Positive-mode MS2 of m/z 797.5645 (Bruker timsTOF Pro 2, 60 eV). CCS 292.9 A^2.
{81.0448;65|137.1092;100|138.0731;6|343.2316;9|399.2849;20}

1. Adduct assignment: [2M+H]+
2. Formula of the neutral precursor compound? C22H34N6O
3. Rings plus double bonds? 9
4. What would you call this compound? 1-[(1-tert-butyl-1H-pyrazol-4-yl)methyl]-4-(1-cyclopentyl-5-methyl-1H-pyrazole-4-carbonyl)piperazine
5. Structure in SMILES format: Cc1c(C(=O)N2CCN(Cc3cnn(C(C)(C)C)c3)CC2)cnn1C1CCCC1
